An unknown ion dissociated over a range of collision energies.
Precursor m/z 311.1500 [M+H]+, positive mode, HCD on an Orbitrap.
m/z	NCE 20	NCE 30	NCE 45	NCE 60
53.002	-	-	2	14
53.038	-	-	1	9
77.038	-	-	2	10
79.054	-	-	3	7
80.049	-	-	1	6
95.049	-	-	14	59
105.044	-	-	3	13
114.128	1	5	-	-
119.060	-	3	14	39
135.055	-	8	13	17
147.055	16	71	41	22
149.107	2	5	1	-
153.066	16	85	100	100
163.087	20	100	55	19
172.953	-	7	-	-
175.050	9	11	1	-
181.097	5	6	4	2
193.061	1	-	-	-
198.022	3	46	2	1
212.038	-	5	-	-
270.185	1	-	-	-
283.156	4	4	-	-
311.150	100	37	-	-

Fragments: 175.050 C9H7N2O2+, 163.087 C9H11N2O+, 147.055 C8H7N2O+, 135.055 C7H7N2O+, 119.060 C7H7N2+, 105.044 C6H5N2+, 77.038 C6H5+
Formula: C17H18N4O2
Smiles: CCn1nc(C2CC2)cc1C(=O)N1CC(=O)Nc2ccccc21
